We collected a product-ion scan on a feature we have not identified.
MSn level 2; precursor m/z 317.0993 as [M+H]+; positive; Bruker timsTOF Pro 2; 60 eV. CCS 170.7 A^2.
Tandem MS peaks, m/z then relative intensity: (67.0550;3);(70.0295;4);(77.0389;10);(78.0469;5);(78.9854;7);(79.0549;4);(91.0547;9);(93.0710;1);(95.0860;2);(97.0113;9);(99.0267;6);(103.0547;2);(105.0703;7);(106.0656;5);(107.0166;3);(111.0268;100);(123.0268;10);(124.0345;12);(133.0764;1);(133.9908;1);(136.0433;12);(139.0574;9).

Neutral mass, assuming [M+H]+: 317.0993 - 1.0073 = 316.0920 Da.
Within 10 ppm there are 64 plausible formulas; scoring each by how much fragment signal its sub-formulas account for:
C13H20N2O3S2 +1.5 ppm, 100%
C8H15F3N6O2S -2.9 ppm, 99%
C12H15F2N4O2P +6.2 ppm, 100%
Parsimony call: C13H20N2O3S2 (+1.5 ppm, RDBE 5) beats C12H15F2N4O2P, which covers the fragments equally but needs more heteroatom kinds.
Given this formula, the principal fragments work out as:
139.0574 C8H11S+, loss of C5H10N2O3S
136.0433 C4H10NO2S+, loss of C9H11NOS
124.0345 C7H8S+, loss of C6H13N2O3S
123.0268 C7H7S+, loss of C6H14N2O3S
111.0268 C6H7S+, loss of C7H14N2O3S
99.0267 C5H7S+, loss of C8H14N2O3S
97.0113 C5H5S+, loss of C8H16N2O3S
78.9854 CH3O2S+, loss of C12H18N2OS
70.0295 C3H4NO+, loss of C10H17NO2S2
Observed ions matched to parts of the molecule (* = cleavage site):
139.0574 *C(C)Cc1ccc(C)s1
136.0433 *N1CCS(=O)(=O)CC1
111.0268 *Cc1ccc(C)s1
99.0267 *c1ccc(C)s1
Hit: N-[1-(5-methylthiophen-2-yl)propan-2-yl]-1,1-dioxo-1lambda6-thiomorpholine-4-carboxamide, C13H20N2O3S2, Cc1ccc(CC(C)NC(=O)N2CCS(=O)(=O)CC2)s1
